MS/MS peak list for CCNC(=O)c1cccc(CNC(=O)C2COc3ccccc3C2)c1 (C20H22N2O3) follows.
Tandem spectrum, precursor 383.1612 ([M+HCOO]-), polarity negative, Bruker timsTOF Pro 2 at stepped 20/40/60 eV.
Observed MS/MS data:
m/z        intensity
---------------------
133.066    482
147.046    84
307.146    56
337.157    999
CCS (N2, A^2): 194.4
